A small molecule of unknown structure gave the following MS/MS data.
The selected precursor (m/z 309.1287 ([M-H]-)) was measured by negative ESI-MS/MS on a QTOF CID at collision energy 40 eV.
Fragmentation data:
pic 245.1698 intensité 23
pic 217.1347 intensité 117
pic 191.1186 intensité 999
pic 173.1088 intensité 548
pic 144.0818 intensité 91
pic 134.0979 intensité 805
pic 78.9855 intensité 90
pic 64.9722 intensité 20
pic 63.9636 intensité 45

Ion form [M-H]-; neutral M computed as 309.1287 + 1.0073 = 310.1360.
The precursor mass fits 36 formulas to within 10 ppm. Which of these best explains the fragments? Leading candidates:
C15H22N2O3S +2.8 ppm, 99%
C9H23N6O2PS +6.1 ppm, 99%
C8H19FN8O2S +7.8 ppm, 99%
C15H19FN2O4 +10.0 ppm, 97%
Parsimony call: C15H22N2O3S (+2.8 ppm, RDBE 6) beats C9H23N6O2PS, which covers the fragments equally but needs more heteroatom kinds.
Going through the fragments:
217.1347 C13H17N2O-, loss of C2H4O2S
191.1186 C11H15N2O-, loss of C4H6O2S
173.1088 C11H13N2-, loss of C4H8O3S
144.0818 C10H10N-, loss of C5H11NO3S
134.0979 C9H12N-, loss of C6H9NO3S
78.9855 CH3O2S-, loss of C14H18N2O
63.9636 O2S-, loss of C15H21N2O
Identified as Cc1cc(C)c(NC(=O)CN2CCS(=O)(=O)CC2)c(C)c1 (molecular formula C15H22N2O3S).
